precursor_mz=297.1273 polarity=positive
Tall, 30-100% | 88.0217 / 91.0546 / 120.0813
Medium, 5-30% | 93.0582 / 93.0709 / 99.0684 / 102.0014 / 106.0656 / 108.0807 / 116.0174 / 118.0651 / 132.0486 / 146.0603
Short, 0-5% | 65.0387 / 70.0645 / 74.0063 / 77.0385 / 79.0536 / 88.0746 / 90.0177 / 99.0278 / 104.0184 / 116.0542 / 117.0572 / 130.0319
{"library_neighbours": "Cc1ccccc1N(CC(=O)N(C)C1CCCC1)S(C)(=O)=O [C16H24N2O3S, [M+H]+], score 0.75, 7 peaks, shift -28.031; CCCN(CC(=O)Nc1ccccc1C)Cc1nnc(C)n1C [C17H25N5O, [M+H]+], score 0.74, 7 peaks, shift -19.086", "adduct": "[M+H]+", "formula": "C14H20N2O3S", "precursor_ion": "C14H21N2O3S+", "smiles": "C(CO)CNC(=O)CSCC(=O)Nc1ccc(C)cc1", "instrument": "Bruker timsTOF Pro 2", "collision_energy": "60 eV", "ccs": "175.2"}
